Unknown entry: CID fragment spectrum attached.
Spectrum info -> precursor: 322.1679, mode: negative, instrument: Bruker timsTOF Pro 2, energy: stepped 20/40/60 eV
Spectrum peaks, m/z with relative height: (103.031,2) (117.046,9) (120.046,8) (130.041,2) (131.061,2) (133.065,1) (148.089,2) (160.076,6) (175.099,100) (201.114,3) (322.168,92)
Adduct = [M-H]-
Precursor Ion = C18H20N5O-
Fragments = 201.114 C11H13N4-; 175.099 C9H11N4-; 120.046 C7H6NO-; 117.046 C7H5N2-
Formula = C18H21N5O
Rdbe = 11
Smiles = CCc1nnc(NCCNC(=O)c2ccccc2)c(C#N)c1CC
